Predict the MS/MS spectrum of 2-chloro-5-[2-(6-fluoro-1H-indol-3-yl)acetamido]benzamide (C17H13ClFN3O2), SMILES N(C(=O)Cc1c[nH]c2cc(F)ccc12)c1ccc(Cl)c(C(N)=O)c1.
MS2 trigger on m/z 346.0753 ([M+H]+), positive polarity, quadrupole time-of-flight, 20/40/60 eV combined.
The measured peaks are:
- 101.039/64 [C8H5+]
- 121.045/32
- 123.996/63
- 128.050/64 [C9H6N+]
- 148.056/999 [C9H7FN+]
- 171.033/57 [C7H8ClN2O+]
- 179.986/166 [C8H3ClNO2+]
- 237.083/27 [C15H10FN2+]
- 329.050/306 [C17H11ClFN2O2+]
- 346.076/43 [C17H14ClFN3O2+]
CCS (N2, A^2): 184.1
